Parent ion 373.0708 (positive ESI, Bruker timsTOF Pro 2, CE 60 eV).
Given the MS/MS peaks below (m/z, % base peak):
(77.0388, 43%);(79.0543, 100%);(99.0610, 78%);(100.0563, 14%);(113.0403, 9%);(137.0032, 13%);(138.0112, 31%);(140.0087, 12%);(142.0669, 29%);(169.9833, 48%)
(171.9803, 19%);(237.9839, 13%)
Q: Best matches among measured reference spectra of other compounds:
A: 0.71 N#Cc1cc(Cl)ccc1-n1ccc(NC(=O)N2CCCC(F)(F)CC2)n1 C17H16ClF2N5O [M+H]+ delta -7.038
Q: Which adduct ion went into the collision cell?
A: [M+H]+
Q: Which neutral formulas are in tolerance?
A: C15H15ClF2N4OS (+3.2 ppm), C11H15ClF2N4O6 (-3.5 ppm), C21H13N2O3P (-7.7 ppm), C9H20Cl2F2N4O3S (+9.1 ppm); 174 CHNOPSFCl formulas within 10 ppm
Q: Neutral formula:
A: C15H15ClF2N4OS
Q: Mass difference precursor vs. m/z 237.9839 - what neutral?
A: C6H11F2N
Q: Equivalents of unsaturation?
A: 9
Q: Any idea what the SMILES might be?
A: O=C(Nc1nc(-c2ccccc2Cl)ns1)N1CCCC(F)(F)CC1
